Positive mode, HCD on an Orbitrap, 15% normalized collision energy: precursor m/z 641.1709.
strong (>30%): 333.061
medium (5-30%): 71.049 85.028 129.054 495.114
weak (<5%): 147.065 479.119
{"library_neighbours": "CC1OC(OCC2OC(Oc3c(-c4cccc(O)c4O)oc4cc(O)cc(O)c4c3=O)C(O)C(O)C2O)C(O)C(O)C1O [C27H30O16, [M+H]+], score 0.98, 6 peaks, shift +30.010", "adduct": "[M+H]+", "formula": "C28H32O17", "smiles": "COc1cc(O)c2c(=O)c(OC3OC(C)C(O)C(O)C3O)c(-c3ccc(O)c(O)c3)oc2c1OC1OC(CO)C(O)C(O)C1O"}
